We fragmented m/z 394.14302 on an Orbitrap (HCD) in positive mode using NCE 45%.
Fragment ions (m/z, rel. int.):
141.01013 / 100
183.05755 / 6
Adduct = [M+H]+
Formula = C21H20ClN5O
Groups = benzene ring, pyrimidine, aryl chloride
Smiles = CC(C)Oc1cc(Cl)ccc1CNc1cc(-c2ccccc2)nc2ncnn12
